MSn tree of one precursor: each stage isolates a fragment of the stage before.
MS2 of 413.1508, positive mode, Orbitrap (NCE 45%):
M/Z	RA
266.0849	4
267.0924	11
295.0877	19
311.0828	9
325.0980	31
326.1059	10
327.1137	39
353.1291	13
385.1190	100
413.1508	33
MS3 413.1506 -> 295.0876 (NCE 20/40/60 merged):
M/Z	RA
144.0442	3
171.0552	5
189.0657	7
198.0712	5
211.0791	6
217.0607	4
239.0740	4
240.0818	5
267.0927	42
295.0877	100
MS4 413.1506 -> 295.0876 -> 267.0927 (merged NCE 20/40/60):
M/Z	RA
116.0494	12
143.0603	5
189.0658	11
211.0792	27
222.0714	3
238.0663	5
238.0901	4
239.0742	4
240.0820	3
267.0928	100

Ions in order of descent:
C22H22FN2O5+ -(C5H10O3)-> C17H12FN2O2+ -(CO)-> C16H12FN2O+
Adduct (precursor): [M+H]+. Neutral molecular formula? C22H21FN2O5. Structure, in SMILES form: O(C)CC(=O)Nc1ccc2nc(-c3ccc(F)cc3)cc(OCC(=O)OCC)c2c1. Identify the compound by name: ETHYL 2-{[2-(4-FLUOROPHENYL)-6-(2-METHOXYACETAMIDO)QUINOLIN-4-YL]OXY}ACETATE.
